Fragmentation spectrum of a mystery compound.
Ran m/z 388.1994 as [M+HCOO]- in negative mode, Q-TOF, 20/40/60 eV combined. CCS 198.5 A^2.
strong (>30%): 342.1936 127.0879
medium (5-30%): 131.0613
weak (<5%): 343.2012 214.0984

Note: [M+HCOO]- assumed; M = 388.1994 - 44.9982 = 343.2012 Da.
Taking C18H25N5O2 from the 28 candidates at 10 ppm (+1.1 ppm error, RDBE 9).
What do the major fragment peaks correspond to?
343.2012 C18H25N5O2-, loss of CHO2
342.1936 C18H24N5O2-, loss of formic acid from the adduct (CH2O2)
131.0613 C8H7N2-, loss of C11H19N3O4
127.0879 C6H11N2O-, loss of C13H15N3O3
Likely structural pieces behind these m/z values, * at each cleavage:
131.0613 *n1c(C)nc2ccccc21
127.0879 *N1CCN(C(C)=O)CC1
Formula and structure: C18H25N5O2; c1ccc2c(c1)nc(C)n2CCCNC(=O)N1CCN(C(C)=O)CC1
